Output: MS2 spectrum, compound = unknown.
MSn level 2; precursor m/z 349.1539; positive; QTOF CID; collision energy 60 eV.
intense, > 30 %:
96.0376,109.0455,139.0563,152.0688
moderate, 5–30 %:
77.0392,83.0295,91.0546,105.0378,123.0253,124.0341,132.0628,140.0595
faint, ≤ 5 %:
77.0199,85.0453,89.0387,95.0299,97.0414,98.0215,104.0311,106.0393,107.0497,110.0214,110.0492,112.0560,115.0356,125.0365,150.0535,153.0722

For [M+H]+ the neutral molecule weighs 349.1539 - 1.0073 = 348.1466.
68 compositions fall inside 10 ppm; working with C16H20F4N2O2 (+1.5 ppm; RDBE 6).
Sub-formulas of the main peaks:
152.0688 C6H9F3N+, loss of C10H12FNO2
132.0628 C6H8F2N+, loss of C10H13F2NO2
105.0378 C4H5F2N+, loss of C12H16F2NO2
91.0546 C7H7+, loss of C9H14F4N2O2; benzyl/tropylium
83.0295 C5H4F+, loss of C11H17F3N2O2
Fragmentation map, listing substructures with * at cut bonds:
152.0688 *C1CCC(C(F)(F)F)N(*)C1
We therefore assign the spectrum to C1C(NCc2cccc(OC)c2F)CCC(C(F)(F)F)N1C(C)=O, a compound of formula C16H20F4N2O2.
